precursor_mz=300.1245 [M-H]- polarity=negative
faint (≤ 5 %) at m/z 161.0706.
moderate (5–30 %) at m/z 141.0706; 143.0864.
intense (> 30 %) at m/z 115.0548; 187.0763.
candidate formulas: C17H19NO4 (+1.2 ppm), C10H16F5N5 (-2.7 ppm), C11H20N5O3P (+4.7 ppm), C10H24NO7P (+9.1 ppm), C12H25F2NOS2 (-9.3 ppm); 32 CHNOPSFCl formulas within 10 ppm
formula: C17H19NO4
fragments: 187.0763 C12H11O2-, 143.0864 C11H11-, 115.0548 C9H7-
rdbe: 9
smiles: c1cccc2c1CCC21CC1C(=O)N1CCOCC1C(=O)O
instrument: Bruker timsTOF Pro 2
collision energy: 40 eV
ccs: 175.5
